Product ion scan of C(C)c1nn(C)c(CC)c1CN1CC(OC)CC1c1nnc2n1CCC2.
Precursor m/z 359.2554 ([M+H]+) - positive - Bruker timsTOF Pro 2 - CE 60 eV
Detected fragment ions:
#m/z;Int.
109.076;28
121.076;75
123.092;365
135.093;105
136.100;196
151.124;1000
